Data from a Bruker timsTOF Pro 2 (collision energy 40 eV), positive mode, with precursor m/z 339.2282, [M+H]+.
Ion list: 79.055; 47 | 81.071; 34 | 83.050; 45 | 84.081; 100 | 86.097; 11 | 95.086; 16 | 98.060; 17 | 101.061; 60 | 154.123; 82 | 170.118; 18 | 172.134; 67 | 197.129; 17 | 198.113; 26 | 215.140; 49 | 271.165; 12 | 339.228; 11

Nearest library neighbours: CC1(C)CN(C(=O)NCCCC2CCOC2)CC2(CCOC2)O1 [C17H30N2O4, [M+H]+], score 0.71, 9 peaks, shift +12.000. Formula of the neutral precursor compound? C18H30N2O4. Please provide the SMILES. CC1(C)CN(C(=O)NC2CCOC3(CCC3)C2)CC2(CCOC2)O1.
